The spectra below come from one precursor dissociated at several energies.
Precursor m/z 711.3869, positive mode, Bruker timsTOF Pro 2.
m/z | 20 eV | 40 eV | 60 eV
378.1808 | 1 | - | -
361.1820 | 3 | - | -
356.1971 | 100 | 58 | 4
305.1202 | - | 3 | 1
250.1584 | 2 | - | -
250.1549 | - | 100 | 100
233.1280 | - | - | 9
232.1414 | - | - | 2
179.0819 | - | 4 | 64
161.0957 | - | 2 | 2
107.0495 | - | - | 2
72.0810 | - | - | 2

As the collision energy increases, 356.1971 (C20H26N3O3+) gives way to 250.1549 (C13H20N3O2+) as the dominant ion.
1. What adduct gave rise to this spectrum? [2M+H]+
2. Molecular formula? C20H25N3O3
3. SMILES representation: CC1Cc2c(C(=O)N3Cc4ccccc4OC(C)(C)C3)n[nH]c2C(C)O1
